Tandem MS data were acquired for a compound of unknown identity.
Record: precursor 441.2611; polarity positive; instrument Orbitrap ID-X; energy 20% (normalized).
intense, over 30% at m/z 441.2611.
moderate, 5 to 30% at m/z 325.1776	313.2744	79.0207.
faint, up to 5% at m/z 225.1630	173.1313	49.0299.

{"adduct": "[M+Na]+", "precursor_ion": "C25H38NaO5+", "formula": "C25H38O5", "class": "Lactones", "np_class": "Polyketides > Cyclic polyketides", "groups": "ester; lactone; alcohol", "smiles": "CCC(C)(C)C(=O)OC1CC(C)C=C2C=CC(C)C(CCC3CC(O)CC(=O)O3)C21", "name": "simvastatin", "reported_from": "Neosartorya udagawae, Aspergillus udagawae"}
